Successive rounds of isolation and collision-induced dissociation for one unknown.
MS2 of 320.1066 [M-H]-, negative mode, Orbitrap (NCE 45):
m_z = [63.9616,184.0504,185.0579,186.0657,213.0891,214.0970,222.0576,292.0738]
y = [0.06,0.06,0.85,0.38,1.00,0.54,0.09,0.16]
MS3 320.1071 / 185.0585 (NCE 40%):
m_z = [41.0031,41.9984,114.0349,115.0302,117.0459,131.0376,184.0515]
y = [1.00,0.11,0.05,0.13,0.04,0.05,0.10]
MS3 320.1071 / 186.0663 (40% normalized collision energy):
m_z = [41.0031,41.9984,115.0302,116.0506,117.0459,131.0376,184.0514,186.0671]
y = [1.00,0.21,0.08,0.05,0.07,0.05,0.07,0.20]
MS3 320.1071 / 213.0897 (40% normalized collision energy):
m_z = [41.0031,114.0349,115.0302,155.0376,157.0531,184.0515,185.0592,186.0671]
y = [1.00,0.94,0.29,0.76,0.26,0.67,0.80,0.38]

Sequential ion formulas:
C15H18N3O3S-, minus C5H11O2S gives C10H7N3O-
C15H18N3O3S-, minus C5H10O2S gives C10H8N3O-
C15H18N3O3S-, minus C3H7O2S gives C12H11N3O-
1. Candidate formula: C15H19N3O3S
2. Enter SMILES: CCCS(=O)(=O)Nc1cccc(-c2ccc(OCC)nn2)c1
